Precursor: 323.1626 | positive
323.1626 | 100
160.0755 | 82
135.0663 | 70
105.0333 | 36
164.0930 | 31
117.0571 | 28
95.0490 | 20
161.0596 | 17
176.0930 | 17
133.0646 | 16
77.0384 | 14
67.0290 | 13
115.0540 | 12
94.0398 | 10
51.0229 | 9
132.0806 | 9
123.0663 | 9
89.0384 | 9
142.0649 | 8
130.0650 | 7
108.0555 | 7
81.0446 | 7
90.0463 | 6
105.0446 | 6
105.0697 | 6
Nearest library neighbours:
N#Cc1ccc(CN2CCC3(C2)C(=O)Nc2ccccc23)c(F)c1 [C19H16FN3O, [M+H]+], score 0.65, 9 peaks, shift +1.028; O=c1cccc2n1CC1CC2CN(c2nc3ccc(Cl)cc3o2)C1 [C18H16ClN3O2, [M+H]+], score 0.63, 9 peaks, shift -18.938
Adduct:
[M+H]+
exact_mass_neutral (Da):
322.1542
Assigned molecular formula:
C17H18N6O
Structure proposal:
C12CC(CN(c3nccn4c(C)nnc34)C1)c1cccc(=O)n1C2
Name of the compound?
11-{3-methyl-[1,2,4]triazolo[4,3-a]pyrazin-8-yl}-7,11-diazatricyclo[7.3.1.0^{2,7}]trideca-2,4-dien-6-one
MS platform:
Orbitrap ID-X, MSn scans merged into one pseudo-MS2
Energy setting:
NCE 20/40/45/60 merged
